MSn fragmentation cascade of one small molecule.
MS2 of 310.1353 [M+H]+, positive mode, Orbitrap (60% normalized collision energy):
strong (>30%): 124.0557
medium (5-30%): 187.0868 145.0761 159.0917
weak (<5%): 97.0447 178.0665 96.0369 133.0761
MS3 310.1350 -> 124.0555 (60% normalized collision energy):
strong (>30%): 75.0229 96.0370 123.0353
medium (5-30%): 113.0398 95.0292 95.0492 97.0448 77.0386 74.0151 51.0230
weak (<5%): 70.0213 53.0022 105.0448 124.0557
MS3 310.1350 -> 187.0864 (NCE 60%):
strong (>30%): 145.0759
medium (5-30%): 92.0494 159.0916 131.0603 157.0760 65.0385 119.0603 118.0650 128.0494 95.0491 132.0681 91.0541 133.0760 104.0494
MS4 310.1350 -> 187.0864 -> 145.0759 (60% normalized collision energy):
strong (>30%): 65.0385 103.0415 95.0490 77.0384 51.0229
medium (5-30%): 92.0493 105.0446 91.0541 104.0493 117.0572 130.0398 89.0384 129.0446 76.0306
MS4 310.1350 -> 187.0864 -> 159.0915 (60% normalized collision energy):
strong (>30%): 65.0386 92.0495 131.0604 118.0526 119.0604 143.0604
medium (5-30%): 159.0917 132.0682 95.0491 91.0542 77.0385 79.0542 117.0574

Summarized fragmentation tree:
C18H17FN3O+ -(C11H10N2O)-> C7H7FN+
C18H17FN3O+ -(C7H6FN)-> C11H11N2O+ -(C2H2O)-> C9H9N2+
C18H17FN3O+ -(C7H6FN)-> C11H11N2O+ -(CO)-> C10H11N2+
State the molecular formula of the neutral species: C18H16FN3O
Annotation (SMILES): Cn1c(C2CC(=O)N(c3ccc(F)cc3)C2)nc2ccccc21
